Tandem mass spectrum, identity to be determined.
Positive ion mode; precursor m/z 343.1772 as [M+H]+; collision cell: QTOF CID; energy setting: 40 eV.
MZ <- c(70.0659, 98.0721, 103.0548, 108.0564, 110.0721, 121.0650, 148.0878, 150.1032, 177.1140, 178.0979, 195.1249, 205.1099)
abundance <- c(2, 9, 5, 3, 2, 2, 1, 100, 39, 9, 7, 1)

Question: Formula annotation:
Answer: C18H22N4O3
Question: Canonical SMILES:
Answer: Cn1ccc(N2CCCC(NC(=O)C(O)Cc3ccccc3)C2=O)n1
Question: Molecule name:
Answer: (2S)-2-hydroxy-N-[1-(1-methyl-1H-pyrazol-3-yl)-2-oxopiperidin-3-yl]-3-phenylpropanamide
